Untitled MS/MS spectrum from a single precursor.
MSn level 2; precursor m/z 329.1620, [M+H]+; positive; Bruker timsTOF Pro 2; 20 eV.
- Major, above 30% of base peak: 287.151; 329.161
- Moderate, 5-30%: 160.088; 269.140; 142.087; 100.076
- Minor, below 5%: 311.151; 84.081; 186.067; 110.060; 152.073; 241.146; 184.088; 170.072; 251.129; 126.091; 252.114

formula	C17H20N4O3
groups	amide; alcohol; benzene ring; piperidine; pyrazole
smiles	CC(=O)N1CCCC(O)(C(=O)Nc2cnn(-c3ccccc3)c2)C1
name	1-acetyl-3-hydroxy-N-(1-phenyl-1H-pyrazol-4-yl)piperidine-3-carboxamide
